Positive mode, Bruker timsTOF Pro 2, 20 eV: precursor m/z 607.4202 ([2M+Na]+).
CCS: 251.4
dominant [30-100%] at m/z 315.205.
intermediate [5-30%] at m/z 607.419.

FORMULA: C17H28N2O2
